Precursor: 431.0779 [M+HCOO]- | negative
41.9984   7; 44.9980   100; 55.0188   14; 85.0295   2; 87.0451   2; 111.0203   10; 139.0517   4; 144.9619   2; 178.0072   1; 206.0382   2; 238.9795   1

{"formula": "C17H20Cl2N2O4", "diagnostic_ions": "41.9984 = cyanate", "groups": "ester, amide, methoxy, benzene ring, pyrrolidine, aryl chloride", "smiles": "O=C(OC)C(C)CNC(=O)C1CCCN1C(=O)c1cc(Cl)cc(Cl)c1", "instrument": "Orbitrap ID-X", "collision_energy": "NCE 60%"}
